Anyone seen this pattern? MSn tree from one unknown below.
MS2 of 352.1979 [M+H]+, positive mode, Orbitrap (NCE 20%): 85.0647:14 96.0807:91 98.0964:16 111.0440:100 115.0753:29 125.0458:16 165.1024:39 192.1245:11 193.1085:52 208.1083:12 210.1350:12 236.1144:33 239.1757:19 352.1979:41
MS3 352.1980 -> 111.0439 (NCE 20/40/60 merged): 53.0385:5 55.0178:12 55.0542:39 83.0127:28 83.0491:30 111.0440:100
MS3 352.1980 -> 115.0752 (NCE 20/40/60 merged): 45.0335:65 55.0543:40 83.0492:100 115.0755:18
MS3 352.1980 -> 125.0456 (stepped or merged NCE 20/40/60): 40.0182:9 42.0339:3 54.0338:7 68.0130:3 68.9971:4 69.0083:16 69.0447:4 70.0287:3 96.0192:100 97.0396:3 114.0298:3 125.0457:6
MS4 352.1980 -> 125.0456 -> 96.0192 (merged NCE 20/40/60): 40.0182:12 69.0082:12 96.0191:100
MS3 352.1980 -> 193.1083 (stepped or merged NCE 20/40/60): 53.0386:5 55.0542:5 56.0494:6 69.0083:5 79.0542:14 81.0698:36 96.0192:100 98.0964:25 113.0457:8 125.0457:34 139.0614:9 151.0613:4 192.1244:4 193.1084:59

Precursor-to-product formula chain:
C16H26N5O4+ -(C10H19N5O2)-> C6H7O2+
C16H26N5O4+ -(C10H15N5O2)-> C6H11O2+
C16H26N5O4+ -(C12H21NO3)-> C4H5N4O+ -(CH3N)-> C3H2N3O+
C16H26N5O4+ -(C7H13NO3)-> C9H13N4O+
- Empirical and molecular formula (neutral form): C16H25N5O4
- Structure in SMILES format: C1CC(NC(=O)C2(OC)CCCOC2)CC(C)N1C(=O)c1cn[nH]n1
